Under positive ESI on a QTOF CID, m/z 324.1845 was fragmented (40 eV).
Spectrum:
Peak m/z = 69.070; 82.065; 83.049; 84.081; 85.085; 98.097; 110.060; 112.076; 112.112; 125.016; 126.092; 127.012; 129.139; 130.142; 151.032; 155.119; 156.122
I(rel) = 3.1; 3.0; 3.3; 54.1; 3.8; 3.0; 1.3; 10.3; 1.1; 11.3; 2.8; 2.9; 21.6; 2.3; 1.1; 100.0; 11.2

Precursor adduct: [M+H]+. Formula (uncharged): C17H26ClN3O. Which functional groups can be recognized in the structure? tertiary amine, urea, benzene ring, pyrrolidine, aryl chloride. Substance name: N-[3-(2-chlorophenyl)propyl]-3-[(dimethylamino)methyl]pyrrolidine-1-carboxamide. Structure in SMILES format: CN(C)CC1CCN(C(=O)NCCCc2ccccc2Cl)C1.
